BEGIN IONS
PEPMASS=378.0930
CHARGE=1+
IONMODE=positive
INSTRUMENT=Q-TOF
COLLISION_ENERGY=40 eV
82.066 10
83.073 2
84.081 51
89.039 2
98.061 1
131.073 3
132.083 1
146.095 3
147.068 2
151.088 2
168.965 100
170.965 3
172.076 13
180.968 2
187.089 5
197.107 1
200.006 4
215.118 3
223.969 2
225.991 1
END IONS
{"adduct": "[M+H]+", "neutral_mass": "377.0851", "precursor_ion": "C16H21BrN5O+", "fragments": "168.965 C7H6Br+, 84.081 C5H10N+, 82.066 C5H8N+", "diagnostic_ions": "84.081 = tetrahydropyridinium (piperidine type)", "formula": "C16H20BrN5O", "rdbe": "9", "groups": "amide, secondary amine, benzene ring, piperidine, aryl bromide", "name": "N-[(2-bromophenyl)methyl]-N-methyl-1-(piperidin-4-yl)-1H-1,2,3-triazole-4-carboxamide", "smiles": "N1CCC(n2cc(C(=O)N(C)Cc3ccccc3Br)nn2)CC1"}
